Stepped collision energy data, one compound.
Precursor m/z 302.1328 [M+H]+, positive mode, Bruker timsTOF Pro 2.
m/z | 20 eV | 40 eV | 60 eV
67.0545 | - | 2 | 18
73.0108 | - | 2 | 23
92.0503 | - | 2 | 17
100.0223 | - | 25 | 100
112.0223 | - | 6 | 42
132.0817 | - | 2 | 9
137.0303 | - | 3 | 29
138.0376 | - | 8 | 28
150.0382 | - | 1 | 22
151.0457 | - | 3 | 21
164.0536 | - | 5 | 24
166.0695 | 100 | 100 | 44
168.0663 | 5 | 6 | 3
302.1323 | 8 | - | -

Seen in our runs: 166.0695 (C9H12NS+) tops the low-energy scan, 100.0223 (C4H6NS+) tops the high-energy scan.
Main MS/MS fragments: 166.0695 C9H12NS+; 164.0536 C9H10NS+; 151.0457 C8H9NS+; 150.0382 C8H8NS+; 138.0376 C7H8NS+; 137.0303 C7H7NS+; 112.0223 C5H6NS+; 100.0223 C4H6NS+
Provide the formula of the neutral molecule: C16H19N3OS
Proposed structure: Cc1cncc(C(=O)NC2(c3nc(C)cs3)CCCC2)c1
Compound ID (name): 5-methyl-N-[1-(4-methyl-1,3-thiazol-2-yl)cyclopentyl]pyridine-3-carboxamide
